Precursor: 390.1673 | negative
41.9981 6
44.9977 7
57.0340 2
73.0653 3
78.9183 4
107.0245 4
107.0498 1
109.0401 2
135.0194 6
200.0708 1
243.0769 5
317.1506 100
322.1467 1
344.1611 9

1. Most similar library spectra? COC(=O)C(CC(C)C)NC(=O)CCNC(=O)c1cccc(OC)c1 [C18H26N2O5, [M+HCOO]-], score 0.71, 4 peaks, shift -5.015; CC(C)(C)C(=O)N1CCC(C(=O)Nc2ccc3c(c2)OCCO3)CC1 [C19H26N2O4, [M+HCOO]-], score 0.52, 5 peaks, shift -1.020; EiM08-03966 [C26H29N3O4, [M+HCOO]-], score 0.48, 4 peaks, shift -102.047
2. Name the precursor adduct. [M+HCOO]-
3. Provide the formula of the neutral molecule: C18H23N3O4
4. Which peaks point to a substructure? 41.9981 = cyanate
5. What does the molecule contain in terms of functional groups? nitrile; carbamate; benzene ring; pyrrolidine
6. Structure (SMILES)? CC(C)(C)OC(=O)NC1(C#N)CCN(C(=O)OCc2ccccc2)C1
7. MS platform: Orbitrap ID-X
8. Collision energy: merged NCE 15/20/60
